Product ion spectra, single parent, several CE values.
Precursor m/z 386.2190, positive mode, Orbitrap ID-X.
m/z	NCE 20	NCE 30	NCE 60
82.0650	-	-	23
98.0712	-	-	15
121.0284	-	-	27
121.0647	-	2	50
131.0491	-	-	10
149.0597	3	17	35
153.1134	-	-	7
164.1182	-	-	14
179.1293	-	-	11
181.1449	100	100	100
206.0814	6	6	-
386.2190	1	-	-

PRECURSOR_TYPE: [M+H]+. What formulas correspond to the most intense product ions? 181.1449 C9H17N4+, 179.1293 C9H15N4+, 164.1182 C9H14N3+, 149.0597 C9H9O2+, 121.0647 C8H9O+, 121.0284 C7H5O2+, 98.0712 C4H8N3+, 82.0650 C5H8N+. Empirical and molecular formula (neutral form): C20H27N5O3. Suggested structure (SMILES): CCOc1ccccc1C(=O)NCC(=O)N1CCC(c2nncn2CC)CC1.
